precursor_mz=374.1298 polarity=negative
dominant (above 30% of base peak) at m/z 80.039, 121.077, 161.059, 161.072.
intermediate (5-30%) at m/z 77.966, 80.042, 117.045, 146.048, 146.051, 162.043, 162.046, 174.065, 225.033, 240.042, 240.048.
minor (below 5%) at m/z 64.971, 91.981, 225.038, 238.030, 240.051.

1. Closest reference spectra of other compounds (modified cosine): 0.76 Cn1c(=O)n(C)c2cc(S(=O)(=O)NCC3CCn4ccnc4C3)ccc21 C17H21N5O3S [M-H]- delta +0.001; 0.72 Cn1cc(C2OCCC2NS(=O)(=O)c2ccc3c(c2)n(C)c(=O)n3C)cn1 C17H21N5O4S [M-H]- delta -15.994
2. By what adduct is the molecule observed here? [M-H]-
3. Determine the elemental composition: C17H21N5O3S
4. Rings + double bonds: 10
5. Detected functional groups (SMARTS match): sulfonamide; benzene ring; imidazole
6. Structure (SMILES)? Cn1c(=O)n(C)c2cc(S(=O)(=O)NCC3CCc4nccn4C3)ccc21
7. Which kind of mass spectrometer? Bruker timsTOF Pro 2
8. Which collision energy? 60 eV
9. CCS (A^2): 195.6
